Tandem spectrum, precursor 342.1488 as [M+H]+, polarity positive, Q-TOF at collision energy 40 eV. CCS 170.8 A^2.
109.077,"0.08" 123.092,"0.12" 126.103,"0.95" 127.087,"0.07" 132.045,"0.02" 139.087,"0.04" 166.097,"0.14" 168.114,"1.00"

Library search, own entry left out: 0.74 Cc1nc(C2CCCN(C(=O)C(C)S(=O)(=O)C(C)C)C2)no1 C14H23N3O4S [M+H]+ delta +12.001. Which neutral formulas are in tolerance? C23H19NO2 (-0.2 ppm), C15H23N3O4S (+1.7 ppm), C13H26ClFN3O2P (-5.9 ppm), C17H24ClNO4 (+6.3 ppm); 52 CHNOPSFCl formulas within 10 ppm. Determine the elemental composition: C15H23N3O4S. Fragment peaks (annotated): 168.114 C8H14N3O+, 166.097 C8H12N3O+, 126.103 C6H12N3+, 123.092 C7H11N2+, 109.077 C6H9N2+. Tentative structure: Cc1nc(C2CCCN(C(=O)CS(=O)(=O)C3CCCC3)C2)no1. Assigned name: 2-(cyclopentanesulfonyl)-1-[3-(5-methyl-1,2,4-oxadiazol-3-yl)piperidin-1-yl]ethan-1-one.
